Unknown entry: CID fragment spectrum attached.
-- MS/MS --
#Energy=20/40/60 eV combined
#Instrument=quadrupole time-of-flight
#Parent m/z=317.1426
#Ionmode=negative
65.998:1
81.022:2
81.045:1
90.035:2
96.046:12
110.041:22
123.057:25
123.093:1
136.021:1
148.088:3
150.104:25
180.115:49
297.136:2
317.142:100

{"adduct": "[M-H]-", "neutral_mass": "318.1492", "precursor_ion": "C16H18FN4O2-", "fragments": "150.104 C8H12N3-; 123.057 C6H7N2O-; 110.041 C6H5FN-; 96.046 C5H6NO-", "formula": "C16H19FN4O2", "rdbe": "9", "groups": "urea, benzene ring, morpholine, pyrazole, aryl fluoride", "smiles": "Cn1cc(C2(C)CN(C(=O)Nc3ccccc3F)CCO2)cn1"}
